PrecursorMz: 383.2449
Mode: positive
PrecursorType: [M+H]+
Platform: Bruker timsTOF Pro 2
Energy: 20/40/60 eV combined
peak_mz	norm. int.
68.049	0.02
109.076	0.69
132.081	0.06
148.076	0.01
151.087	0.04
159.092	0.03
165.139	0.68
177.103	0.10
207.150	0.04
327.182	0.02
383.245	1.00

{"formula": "C22H30N4O2", "smiles": "Cc1cccc2c1C(=O)NCCN2C(=O)CCc1c(C)nn(CC(C)C)c1C"}
